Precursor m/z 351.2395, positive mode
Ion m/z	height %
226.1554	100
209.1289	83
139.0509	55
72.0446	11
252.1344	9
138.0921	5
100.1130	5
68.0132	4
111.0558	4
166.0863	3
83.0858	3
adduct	[M+H]+
neutral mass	350.2318
formula	C18H30N4O3
precursor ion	C18H31N4O3+
smiles	CCC(CC)c1cc(C(=O)NCCNC(=O)NC2CCCCC2)on1
instrument	Bruker timsTOF Pro 2
collision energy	20/40/60 eV combined
ccs	202.1
